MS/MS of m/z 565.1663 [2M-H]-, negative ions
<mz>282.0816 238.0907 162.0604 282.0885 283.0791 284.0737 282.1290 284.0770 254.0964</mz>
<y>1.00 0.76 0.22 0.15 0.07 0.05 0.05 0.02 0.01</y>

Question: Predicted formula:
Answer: C13H17NO4S
Question: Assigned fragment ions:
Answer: 282.0816 C13H16NO4S-; 238.0907 C12H16NO2S-; 162.0604 C6H12NO2S-
Question: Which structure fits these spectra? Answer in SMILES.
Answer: O=C(O)c1cccc(S(=O)(=O)N2CCCCCC2)c1
Question: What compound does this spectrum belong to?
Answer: 3-(azepan-1-ylsulfonyl)benzoic acid
Question: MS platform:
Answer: Bruker timsTOF Pro 2
Question: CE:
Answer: 40 eV
Question: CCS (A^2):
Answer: 226.6
